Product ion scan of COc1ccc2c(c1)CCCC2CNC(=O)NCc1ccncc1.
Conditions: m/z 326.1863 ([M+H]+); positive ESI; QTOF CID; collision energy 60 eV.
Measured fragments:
+++ (>30%): 80.050 [C5H6N+],93.058 [C6H7N+],107.061 [C6H7N2+],135.056 [C7H7N2O+]
++ (5-30%): 121.066 [C8H9O+],145.066 [C10H9O+],146.073 [C8H8N3+],160.089 [C9H10N3+]
